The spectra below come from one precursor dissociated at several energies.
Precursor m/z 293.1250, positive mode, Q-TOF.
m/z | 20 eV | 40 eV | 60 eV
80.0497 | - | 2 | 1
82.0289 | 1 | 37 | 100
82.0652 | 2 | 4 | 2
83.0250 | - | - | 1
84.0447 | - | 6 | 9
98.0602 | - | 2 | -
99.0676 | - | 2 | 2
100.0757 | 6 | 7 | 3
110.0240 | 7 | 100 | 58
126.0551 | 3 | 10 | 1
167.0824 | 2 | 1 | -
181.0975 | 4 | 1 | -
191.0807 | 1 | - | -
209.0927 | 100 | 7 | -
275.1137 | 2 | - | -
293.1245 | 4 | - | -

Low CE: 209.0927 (C10H13N2O3+) most intense. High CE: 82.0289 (C4H4NO+) most intense.
Adduct: [M+H]+
Fragments: 209.0927 C10H13N2O3+, 126.0551 C6H8NO2+, 110.0240 C5H4NO2+, 82.0289 C4H4NO+
Formula: C13H16N4O4
Smiles: Cc1cc(C(=O)N2CCOC(C)C2c2nc(C)no2)on1
Name: (2R,3S)-2-methyl-3-(3-methyl-1,2,4-oxadiazol-5-yl)-4-(3-methyl-1,2-oxazole-5-carbonyl)morpholine
